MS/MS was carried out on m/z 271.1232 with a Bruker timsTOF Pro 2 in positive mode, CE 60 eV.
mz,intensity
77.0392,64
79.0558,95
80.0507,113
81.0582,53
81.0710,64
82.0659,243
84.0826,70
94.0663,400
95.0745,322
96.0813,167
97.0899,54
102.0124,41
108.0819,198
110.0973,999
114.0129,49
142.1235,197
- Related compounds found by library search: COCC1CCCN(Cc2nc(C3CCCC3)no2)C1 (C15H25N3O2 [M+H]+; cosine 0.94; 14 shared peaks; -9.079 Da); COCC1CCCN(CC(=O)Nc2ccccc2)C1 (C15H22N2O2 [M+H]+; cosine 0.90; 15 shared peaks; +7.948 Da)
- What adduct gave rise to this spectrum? [M+H]+
- What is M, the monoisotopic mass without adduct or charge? 270.1150
- Which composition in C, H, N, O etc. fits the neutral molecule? C11H18N4O2S
- What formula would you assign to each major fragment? 110.0973 C7H12N+; 108.0819 C7H10N+; 95.0745 C6H9N+; 94.0663 C6H8N+; 82.0659 C5H8N+
- Which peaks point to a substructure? 84.0826 = tetrahydropyridinium (piperidine type)
- What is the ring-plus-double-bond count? 5
- Functional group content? amide; methoxy; tertiary amine; piperidine
- Tentative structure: COCC1CCCN(CC(=O)Nc2nncs2)C1
